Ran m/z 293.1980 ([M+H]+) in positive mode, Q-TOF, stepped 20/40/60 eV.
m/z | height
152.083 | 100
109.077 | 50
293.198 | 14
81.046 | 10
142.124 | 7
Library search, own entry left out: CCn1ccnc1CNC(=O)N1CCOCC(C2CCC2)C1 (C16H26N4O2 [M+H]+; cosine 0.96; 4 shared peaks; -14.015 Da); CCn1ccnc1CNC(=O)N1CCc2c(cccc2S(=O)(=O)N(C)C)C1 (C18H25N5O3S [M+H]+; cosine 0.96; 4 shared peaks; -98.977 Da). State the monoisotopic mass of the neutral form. 292.1899. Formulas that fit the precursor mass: C8H24N10S (+0.4 ppm), C12H25FN4O3 (-1.2 ppm), C15H24N4O2 (+2.7 ppm), C8H21FN10O (+8.0 ppm), C10H22F2N8 (-9.7 ppm); 11 CHNOPSFCl formulas within 10 ppm. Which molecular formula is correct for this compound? C15H24N4O2. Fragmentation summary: 152.083 C7H10N3O+, 109.077 C6H9N2+, 81.046 C4H5N2+. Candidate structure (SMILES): CCn1ccnc1CNC(=O)N1CC(C)(C)C2COCC21.
